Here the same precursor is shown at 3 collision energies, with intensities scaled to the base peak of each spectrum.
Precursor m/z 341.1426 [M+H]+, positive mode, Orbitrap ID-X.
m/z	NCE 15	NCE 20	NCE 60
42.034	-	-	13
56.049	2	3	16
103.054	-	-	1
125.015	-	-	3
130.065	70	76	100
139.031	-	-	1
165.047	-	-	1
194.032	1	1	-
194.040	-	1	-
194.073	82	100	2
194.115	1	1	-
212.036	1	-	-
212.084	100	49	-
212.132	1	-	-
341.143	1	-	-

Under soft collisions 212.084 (C11H15ClNO+) leads; under hard collisions 130.065 (C9H8N+) leads.
Question: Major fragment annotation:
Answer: 212.084 C11H15ClNO+, 194.073 C11H13ClN+, 130.065 C9H8N+, 56.049 C3H6N+, 42.034 C2H4N+
Question: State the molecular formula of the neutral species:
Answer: C20H21ClN2O
Question: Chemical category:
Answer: Organoheterocyclic compounds > Piperidines > Phenylpiperidines
Question: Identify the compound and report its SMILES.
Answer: OC1(c2ccc(Cl)cc2)CCN(Cc2c[nH]c3ccccc23)CC1
